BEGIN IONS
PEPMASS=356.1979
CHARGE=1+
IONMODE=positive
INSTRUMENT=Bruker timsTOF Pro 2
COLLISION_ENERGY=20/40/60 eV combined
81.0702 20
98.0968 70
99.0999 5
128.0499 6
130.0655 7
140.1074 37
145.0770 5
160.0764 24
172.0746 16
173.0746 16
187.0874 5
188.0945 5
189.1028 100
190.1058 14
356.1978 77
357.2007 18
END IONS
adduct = [M+H]+
formula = C20H25N3O3
fragments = 189.1028 C11H13N2O+; 172.0746 C11H10NO+; 160.0764 C10H10NO+; 140.1074 C8H14NO+; 130.0655 C9H8N+; 128.0499 C9H6N+; 98.0968 C6H12N+; 81.0702 C6H9+
smiles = COc1cc(CNC(=O)C(NC(C)=O)C2CCCC2)c2ccccc2n1
